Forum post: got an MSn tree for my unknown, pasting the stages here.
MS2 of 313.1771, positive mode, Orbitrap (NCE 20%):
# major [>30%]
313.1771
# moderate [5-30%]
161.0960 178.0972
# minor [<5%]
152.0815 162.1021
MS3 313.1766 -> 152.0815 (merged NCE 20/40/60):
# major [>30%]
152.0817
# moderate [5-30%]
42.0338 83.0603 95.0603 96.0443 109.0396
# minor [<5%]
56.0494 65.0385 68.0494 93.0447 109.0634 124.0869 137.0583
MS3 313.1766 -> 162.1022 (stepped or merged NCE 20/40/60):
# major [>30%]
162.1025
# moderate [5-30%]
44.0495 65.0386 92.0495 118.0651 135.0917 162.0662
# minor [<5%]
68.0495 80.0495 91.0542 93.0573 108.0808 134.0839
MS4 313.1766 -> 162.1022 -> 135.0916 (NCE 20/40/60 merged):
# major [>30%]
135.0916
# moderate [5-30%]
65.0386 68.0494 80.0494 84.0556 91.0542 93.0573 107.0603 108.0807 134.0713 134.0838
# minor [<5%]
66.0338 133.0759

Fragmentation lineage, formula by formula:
C16H21N6O+ -(C9H11N3)-> C7H10N3O+
C16H21N6O+ -(C7H9N3O)-> C9H12N3+ -(CHN)-> C8H11N2+
ADDUCT: [M+H]+
FORMULA: C16H20N6O
SMILES: N1(c2nccc(OC)n2)CCN(c2cc(C3CC3)ncn2)CC1
